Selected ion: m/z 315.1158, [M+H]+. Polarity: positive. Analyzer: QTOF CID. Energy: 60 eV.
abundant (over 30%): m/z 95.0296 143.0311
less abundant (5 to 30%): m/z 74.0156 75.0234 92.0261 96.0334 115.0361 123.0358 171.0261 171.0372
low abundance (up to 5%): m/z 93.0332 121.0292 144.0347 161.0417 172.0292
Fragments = 171.0261 C8H5F2O2+; 143.0311 C7H5F2O+; 115.0361 C6H5F2+; 95.0296 C6H4F+; 92.0261 C6H4O+; 75.0234 C6H3+; 74.0156 C6H2+
Formula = C14H16F2N2O4
Groups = amide, alcohol, benzene ring, piperidine
Smiles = NC(=O)C1(O)CCN(C(=O)c2cccc(OC(F)F)c2)CC1
